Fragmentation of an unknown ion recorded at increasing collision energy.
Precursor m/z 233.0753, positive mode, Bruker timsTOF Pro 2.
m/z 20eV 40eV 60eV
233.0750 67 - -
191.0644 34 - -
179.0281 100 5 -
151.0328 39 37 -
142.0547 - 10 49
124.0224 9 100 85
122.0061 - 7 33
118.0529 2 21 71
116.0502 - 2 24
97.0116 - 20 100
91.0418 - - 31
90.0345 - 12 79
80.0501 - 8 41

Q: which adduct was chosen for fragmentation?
[M+H-CH3OH]+
Formula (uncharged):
C13H16N2O2S
Which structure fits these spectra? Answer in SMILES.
CCc1cc(C#N)c(NC(=O)C(OC)C2CC2)s1
